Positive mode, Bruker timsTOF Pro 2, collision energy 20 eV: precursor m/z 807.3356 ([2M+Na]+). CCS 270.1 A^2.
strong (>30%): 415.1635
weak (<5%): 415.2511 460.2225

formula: C23H24N2O4
